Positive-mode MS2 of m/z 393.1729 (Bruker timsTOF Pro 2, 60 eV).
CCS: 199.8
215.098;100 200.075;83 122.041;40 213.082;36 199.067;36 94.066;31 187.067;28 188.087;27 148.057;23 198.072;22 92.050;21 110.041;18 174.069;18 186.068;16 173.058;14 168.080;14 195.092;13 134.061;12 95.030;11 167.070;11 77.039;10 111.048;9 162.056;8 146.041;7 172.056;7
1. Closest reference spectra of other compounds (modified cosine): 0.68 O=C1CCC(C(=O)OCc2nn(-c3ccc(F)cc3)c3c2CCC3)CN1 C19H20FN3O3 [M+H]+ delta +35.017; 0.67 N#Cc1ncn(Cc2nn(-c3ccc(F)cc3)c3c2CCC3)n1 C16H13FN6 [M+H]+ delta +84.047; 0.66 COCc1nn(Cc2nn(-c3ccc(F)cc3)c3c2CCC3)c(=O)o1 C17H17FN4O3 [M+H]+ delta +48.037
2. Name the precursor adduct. [M+H]+
3. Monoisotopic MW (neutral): 392.1649
4. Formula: C22H21FN4O2
5. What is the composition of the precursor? C22H22FN4O2+
6. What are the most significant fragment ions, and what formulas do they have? 215.098 C13H12FN2+, 213.082 C13H10FN2+, 200.075 C12H9FN2+
7. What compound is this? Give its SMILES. CC(=O)Nc1cccc(C(=O)NC2CCCc3c2cnn3-c2ccccc2F)c1
